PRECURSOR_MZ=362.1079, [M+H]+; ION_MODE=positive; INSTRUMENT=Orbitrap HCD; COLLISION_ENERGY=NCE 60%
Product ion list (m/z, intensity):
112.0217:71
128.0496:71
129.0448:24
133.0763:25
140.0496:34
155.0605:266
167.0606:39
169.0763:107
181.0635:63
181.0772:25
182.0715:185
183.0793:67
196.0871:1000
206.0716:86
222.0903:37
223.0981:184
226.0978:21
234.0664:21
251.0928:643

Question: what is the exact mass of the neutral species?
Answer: 361.0997
Question: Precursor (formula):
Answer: C19H16N5OS+
Question: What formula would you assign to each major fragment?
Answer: 251.0928 C14H11N4O+, 223.0981 C13H11N4+, 206.0716 C13H8N3+, 112.0217 C5H6NS+
Question: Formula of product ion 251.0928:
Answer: C14H11N4O+
Question: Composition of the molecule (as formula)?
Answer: C19H15N5OS
Question: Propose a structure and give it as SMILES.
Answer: N1c2nc3c(cc2C(=O)NC1c1cccs1)c(C)nn3-c1ccccc1
